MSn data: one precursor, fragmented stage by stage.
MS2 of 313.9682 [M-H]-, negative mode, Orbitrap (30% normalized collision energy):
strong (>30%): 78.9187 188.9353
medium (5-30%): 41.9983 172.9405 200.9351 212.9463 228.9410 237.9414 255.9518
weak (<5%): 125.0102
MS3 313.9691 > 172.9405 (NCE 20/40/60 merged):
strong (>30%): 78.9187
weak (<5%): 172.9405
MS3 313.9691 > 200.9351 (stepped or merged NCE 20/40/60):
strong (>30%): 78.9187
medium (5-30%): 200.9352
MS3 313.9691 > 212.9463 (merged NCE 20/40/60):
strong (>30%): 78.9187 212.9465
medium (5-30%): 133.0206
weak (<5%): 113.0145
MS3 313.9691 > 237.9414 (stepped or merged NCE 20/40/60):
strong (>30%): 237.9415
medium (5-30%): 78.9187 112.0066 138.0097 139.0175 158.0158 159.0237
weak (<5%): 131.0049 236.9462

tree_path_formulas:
C9H6BrFN5O2- -(C3H3N5O2)-> C6H3BrF-
C9H6BrFN5O2- -(C2H3N3O2)-> C7H3BrFN2-
C9H6BrFN5O2- -(CH4N2O2)-> C8H2BrFN3-
formula	C9H7BrFN5O2
smiles	Nc1nonc1C(=Nc1ccc(F)c(Br)c1)NO
name	IDO-IN-1
